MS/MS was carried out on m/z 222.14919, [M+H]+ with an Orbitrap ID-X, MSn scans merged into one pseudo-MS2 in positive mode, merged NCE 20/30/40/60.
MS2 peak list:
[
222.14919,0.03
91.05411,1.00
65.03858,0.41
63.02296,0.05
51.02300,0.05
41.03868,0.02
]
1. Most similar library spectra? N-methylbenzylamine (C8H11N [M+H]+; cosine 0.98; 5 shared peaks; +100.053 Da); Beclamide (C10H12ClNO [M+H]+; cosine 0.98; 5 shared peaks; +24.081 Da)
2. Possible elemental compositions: C13H19NO2 (+1.5 ppm), C6H19N7S (-1.6 ppm), C10H20FNO3 (-3.7 ppm)
3. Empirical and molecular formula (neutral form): C13H19NO2
4. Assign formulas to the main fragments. 91.05411 C7H7+, 65.03858 C5H5+, 63.02296 C5H3+, 51.02300 C4H3+
5. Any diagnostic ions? 91.05411 = benzyl/tropylium
6. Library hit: RIPA-56
7. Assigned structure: CCC(C)(C)C(=O)N(O)Cc1ccccc1
